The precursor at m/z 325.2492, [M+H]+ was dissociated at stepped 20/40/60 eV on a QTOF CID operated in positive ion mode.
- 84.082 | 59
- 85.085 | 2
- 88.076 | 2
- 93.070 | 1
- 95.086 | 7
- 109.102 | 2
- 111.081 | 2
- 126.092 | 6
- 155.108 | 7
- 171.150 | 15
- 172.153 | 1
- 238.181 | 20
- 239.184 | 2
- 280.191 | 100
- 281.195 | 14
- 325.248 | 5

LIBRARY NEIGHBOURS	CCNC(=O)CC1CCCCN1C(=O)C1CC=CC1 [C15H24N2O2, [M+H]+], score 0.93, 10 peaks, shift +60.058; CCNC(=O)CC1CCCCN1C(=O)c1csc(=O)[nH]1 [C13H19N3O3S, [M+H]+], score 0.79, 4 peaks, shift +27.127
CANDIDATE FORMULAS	C18H32N2O3 (+1.9 ppm), C13H33ClN6O (+4.6 ppm), C13H30F2N6O (-9.2 ppm); 12 CHNOPSFCl formulas within 10 ppm
FORMULA	C18H32N2O3
PRECURSOR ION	C18H33N2O3+
FRAGMENTS	280.191 C16H26NO3+, 238.181 C14H24NO2+, 84.082 C5H10N+
GROUPS	amide, piperidine
SMILES	CCNC(=O)CC1CCCCN1C(=O)CC1CCOC(CC)C1
